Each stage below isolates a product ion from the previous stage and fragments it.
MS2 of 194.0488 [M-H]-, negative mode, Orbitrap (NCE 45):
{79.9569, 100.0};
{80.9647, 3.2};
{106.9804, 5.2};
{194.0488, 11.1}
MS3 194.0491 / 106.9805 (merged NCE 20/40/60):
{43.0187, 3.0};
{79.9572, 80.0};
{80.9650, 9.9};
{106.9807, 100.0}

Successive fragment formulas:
C6H12NO4S-, minus C4H9NO gives C2H3O3S-
Question: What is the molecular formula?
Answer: C6H13NO4S
Question: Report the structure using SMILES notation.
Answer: O=S(=O)(O)CCN1CCOCC1
Question: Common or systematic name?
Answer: MES
